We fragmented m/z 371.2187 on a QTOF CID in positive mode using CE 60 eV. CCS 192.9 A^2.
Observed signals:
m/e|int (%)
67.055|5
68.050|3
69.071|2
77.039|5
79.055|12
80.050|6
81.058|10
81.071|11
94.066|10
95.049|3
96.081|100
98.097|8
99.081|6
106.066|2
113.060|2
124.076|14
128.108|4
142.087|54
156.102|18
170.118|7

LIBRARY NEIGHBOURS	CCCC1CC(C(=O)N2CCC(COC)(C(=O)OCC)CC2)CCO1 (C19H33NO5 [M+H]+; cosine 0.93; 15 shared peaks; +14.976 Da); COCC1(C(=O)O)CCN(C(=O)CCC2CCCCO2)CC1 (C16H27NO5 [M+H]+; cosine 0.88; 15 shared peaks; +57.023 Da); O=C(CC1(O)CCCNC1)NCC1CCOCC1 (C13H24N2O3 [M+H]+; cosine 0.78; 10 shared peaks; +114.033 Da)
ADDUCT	[M+H]+
NEUTRAL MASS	370.2104
CANDIDATE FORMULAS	C18H36ClFO2S (+1.5 ppm), C14H26F4N6O (+2.7 ppm), C18H30N2O6 (+2.8 ppm), C27H27F (+4.7 ppm), C22H30N2OS (+9.6 ppm); 48 CHNOPSFCl formulas within 10 ppm
FORMULA	C18H30N2O6
PRECURSOR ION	C18H31N2O6+
SMILES	C(C)OC(=O)C1(COC)CCN(C(=O)NC2CCC(C(=O)O)CC2)CC1
